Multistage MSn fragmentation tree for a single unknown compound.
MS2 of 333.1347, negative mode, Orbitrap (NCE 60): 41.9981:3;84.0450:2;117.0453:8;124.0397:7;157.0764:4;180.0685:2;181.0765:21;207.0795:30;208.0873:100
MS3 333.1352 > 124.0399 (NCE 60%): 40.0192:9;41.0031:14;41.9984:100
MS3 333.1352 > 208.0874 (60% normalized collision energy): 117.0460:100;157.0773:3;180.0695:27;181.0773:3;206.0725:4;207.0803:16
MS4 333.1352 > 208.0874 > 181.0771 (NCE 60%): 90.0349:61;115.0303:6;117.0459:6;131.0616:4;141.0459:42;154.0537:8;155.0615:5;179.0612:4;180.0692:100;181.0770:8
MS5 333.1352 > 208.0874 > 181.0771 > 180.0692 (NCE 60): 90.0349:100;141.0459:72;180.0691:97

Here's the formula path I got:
C19H17N4O2- -(C13H11N3)-> C6H6NO2-
C19H17N4O2- -(C6H7NO2)-> C13H10N3- -(CHN)-> C12H9N2- -(H)-> C12H8N2-
What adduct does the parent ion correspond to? [M-H]-. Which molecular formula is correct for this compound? C19H18N4O2. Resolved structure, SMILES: O=C(CNC(=O)C1CC1)Nc1ccc(-n2cnc3ccccc32)cc1.
